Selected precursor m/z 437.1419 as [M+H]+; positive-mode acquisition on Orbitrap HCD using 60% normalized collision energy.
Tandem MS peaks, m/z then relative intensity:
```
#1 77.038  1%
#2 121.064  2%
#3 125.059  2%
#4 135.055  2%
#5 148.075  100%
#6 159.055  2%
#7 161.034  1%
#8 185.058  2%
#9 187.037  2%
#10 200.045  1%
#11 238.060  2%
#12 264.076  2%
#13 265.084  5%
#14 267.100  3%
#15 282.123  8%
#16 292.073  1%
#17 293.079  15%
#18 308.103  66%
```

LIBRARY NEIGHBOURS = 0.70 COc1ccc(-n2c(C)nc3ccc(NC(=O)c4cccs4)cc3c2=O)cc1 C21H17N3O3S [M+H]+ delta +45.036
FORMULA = C23H18F2N4O3
PRECURSOR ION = C23H19F2N4O3+
FRAGMENTS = 308.103 C17H14N3O3+, 293.079 C16H11N3O3+, 282.123 C16H16N3O2+
SMILES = COc1ccc(-n2c(C)nc3ccc(NC(=O)Nc4cc(F)ccc4F)cc3c2=O)cc1
NAME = 1-(2,5-Difluorophenyl)-3-(3-(4-methoxyphenyl)-2-methyl-4-oxo-3,4-dihydroquinazolin-6-yl)urea
